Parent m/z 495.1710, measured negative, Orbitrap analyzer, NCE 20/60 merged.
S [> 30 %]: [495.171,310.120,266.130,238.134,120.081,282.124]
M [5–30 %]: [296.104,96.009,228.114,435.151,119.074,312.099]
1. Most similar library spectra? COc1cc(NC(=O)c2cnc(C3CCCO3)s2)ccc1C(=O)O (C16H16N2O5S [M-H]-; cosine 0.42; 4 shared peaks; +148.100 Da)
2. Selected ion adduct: [M-H]-
3. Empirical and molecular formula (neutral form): C25H28N4O5S
4. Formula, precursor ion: C25H27N4O5S-
5. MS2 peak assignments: 310.120 C17H16N3O3-, 296.104 C16H14N3O3-, 282.124 C16H16N3O2-, 266.130 C16H16N3O-, 238.134 C15H16N3-, 228.114 C13H14N3O-, 120.081 C8H10N-, 96.009 C4H2NO2-
6. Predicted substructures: lactam; methoxy; aniline nitrogen; sulfonamide; benzene ring; pyrazole
7. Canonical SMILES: CCCc1nn2c(c1-c1ccc(OC)c(S(=O)(=O)Nc3ccc(CC)cc3)c1)NC(=O)CCC2=O
